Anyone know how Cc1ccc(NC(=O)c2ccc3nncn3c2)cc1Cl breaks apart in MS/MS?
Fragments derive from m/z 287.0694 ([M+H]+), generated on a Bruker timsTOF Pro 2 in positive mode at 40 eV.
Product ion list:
(92.037,5)
(93.045,28)
(108.056,4)
(118.040,100)
(119.048,51)
(120.056,40)
(125.015,6)
(136.050,5)
(140.026,9)
(146.035,18)
(178.043,6)
(206.037,7)
(218.038,4)
(223.098,4)
(227.037,10)
(245.048,6)
(251.095,4)
(269.059,9)
(287.071,26)
